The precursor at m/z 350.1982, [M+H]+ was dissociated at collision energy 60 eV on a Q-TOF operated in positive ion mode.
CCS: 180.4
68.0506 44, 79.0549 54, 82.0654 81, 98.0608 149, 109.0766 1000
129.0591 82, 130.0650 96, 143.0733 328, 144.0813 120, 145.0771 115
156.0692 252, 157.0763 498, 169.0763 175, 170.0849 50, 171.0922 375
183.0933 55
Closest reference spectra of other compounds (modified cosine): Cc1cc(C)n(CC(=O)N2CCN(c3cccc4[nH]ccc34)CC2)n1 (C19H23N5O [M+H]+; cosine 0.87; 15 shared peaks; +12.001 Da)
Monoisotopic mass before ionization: 349.1903
Formulas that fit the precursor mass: C12H25ClFN9 (+1.1 ppm), C20H23N5O (+1.9 ppm), C18H28N3O2P (-2.8 ppm), C19H28ClN3O (-3.3 ppm); 29 CHNOPSFCl formulas within 10 ppm
Molecular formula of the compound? C20H23N5O
Product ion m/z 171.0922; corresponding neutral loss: C9H13N3O
In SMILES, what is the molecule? Cc1cc(C)n(CC(=O)N2CCN(c3ccnc4ccccc34)CC2)n1
